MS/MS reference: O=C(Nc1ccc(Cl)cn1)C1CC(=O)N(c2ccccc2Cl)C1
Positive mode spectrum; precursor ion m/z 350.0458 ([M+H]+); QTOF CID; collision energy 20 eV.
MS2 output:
m/z | 140.0268 | 183.0327 | 211.0276 | 222.0323 | 223.0283 | 350.0468
rel. int. | 25 | 8 | 100 | 3 | 6 | 18
assignment | C7H7ClN+ | C8H8ClN2O+ | C9H8ClN2O2+ | C11H9ClNO2+ | - | C16H14Cl2N3O2+
CCS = 175.6
